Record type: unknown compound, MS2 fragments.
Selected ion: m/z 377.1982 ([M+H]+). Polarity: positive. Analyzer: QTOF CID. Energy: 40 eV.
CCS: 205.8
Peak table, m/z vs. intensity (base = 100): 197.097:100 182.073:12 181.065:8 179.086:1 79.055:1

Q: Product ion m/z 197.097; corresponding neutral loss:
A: C8H12N4O
Q: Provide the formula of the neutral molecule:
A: C22H24N4O2
Q: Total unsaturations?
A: 13
Q: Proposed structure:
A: COc1ccccc1-c1ccc(CNC2CCN(c3cnn(C)c3)C2=O)cc1
Q: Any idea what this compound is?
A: 3-[({2'-methoxy-[1,1'-biphenyl]-4-yl}methyl)amino]-1-(1-methyl-1H-pyrazol-4-yl)pyrrolidin-2-one
